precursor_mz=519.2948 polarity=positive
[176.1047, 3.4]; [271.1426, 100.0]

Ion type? [2M+Na]+
Determine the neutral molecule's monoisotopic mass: 248.1525
Based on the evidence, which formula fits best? C14H20N2O2
What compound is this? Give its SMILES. CC1CCCCN1C(=O)CCn1ccccc1=O
MS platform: Bruker timsTOF Pro 2
CE: 60 eV
CCS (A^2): 226.0
